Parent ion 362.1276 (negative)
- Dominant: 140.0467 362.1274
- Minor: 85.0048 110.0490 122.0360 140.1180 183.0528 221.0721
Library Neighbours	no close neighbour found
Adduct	[M-H]-
Neutral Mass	363.1343
Formula	C16H18FN5O4
Fragments	140.0467 C5H6N3O2-
Name	3-[(5-ethyl-4-nitro-1H-pyrazol-3-yl)formamido]-2-[(4-fluorophenyl)methyl]propanamide
Smiles	CCc1[nH]nc(C(=O)NCC(Cc2ccc(F)cc2)C(N)=O)c1[N+](=O)[O-]
Instrument	Bruker timsTOF Pro 2
Collision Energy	stepped 20/40/60 eV
Ccs	186.9
